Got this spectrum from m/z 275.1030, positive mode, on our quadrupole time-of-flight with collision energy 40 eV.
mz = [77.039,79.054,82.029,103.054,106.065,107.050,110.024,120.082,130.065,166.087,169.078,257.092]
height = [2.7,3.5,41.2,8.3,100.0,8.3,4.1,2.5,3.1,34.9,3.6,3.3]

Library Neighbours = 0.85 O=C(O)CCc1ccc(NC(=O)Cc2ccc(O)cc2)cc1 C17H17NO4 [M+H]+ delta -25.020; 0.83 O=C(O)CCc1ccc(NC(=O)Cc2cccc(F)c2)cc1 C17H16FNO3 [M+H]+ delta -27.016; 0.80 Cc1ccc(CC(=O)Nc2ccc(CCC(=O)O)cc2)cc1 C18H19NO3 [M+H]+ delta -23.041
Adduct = [M+H]+
Neutral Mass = 274.0954
Formula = C14H14N2O4
Fragments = 166.087 C9H12NO2+, 110.024 C5H4NO2+, 106.065 C7H8N+, 103.054 C8H7+, 82.029 C4H4NO+
Diagnostic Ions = 77.039 = phenyl
Groups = carboxylic acid, amide, benzene ring
Smiles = O=C(O)CCc1ccc(NC(=O)Cc2ccon2)cc1
